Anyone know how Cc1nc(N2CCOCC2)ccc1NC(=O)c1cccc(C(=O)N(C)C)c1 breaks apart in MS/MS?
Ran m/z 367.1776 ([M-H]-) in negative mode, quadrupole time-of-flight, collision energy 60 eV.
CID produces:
ProductMz: 321.136 309.136 303.126 291.124 289.109 174.068 172.051 160.052 158.037 149.035 148.076 148.052 134.072 133.041 121.041
Relative: 56.5 96.6 100.0 35.2 16.4 30.3 99.9 47.4 14.7 50.4 66.1 32.2 13.5 12.2 12.2
ion: [C18H17N4O2-] [C17H17N4O2-] [C18H15N4O-] [C17H15N4O-] [C17H13N4O-] [C9H8N3O-] [C9H6N3O-] [C8H6N3O-] - - [C9H10NO-] [C7H6N3O-] [C7H8N3-] [C7H5N2O-] -
